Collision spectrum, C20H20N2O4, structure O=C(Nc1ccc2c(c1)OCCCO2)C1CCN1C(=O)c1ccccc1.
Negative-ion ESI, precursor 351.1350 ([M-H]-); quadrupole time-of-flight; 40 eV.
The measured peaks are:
134.0251;18 (C7H4NO2-), 134.0623;17 (C8H8NO-)
142.0660;30 (C10H8N-), 160.0396;15 (C9H6NO2-)
160.0774;22 (C10H10NO-), 161.0474;23 (C9H7NO2-)
162.0554;25 (C9H8NO2-), 174.0561;100 (C10H8NO2-)
188.0712;54 (C11H10NO2-), 190.0501;19 (C10H8NO3-)
200.0724;19 (C12H10NO2-), 218.0822;47 (C12H12NO3-)
CCS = 189.7
